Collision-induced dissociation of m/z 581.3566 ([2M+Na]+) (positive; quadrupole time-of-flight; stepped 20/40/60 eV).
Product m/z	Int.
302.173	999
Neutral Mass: 279.1834
Formula: C16H25NO3
Fragments: 302.173 C16H25NNaO3+
